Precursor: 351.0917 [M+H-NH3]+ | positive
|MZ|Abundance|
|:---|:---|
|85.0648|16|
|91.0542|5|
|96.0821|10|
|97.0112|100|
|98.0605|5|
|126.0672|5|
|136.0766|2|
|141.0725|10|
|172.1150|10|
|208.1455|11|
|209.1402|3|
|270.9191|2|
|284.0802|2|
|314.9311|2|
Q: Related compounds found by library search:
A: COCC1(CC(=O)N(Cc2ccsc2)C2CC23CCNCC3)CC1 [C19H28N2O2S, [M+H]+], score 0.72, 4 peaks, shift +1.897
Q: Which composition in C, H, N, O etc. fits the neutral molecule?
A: C18H17N5O2S
Q: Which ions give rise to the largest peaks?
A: 97.0112 C5H5S+; 91.0542 C7H7+
Q: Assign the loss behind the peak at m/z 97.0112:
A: C13H10N4O2
Q: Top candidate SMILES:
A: NC(=O)C1Cc2ccccc2CN1C(=O)c1cn(Cc2cccs2)nn1
Q: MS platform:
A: Bruker timsTOF Pro 2
Q: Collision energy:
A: 40 eV
Q: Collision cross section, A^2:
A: 186.8
